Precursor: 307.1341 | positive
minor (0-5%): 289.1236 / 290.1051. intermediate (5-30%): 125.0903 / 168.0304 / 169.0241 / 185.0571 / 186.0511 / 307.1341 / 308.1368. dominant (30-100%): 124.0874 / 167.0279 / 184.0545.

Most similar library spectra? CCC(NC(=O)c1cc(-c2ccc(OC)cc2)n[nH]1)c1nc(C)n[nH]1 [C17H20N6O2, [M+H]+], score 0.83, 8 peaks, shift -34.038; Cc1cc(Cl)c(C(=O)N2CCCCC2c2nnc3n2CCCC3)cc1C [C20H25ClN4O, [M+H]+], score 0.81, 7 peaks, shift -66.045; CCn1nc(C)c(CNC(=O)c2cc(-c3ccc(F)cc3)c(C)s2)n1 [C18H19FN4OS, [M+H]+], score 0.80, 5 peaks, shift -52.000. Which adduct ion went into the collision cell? [M+H]+. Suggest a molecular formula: C13H18N6OS. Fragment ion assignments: 184.0545 C7H10N3OS+; 167.0279 C7H7N2OS+; 124.0874 C6H10N3+. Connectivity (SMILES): CCc1n[nH]c(C(C)Sc2nnc(C)c(C)c2C(N)=O)n1. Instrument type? Bruker timsTOF Pro 2. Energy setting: 20 eV. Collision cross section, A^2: 170.9.
